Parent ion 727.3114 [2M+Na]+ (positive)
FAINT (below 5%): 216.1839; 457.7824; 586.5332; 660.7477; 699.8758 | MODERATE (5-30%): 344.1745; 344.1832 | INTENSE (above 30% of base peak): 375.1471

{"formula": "C18H22F2N2O3", "precursor_ion": "C36H44F4N4NaO6+", "instrument": "Bruker timsTOF Pro 2", "collision_energy": "20 eV", "ccs": "245.2"}
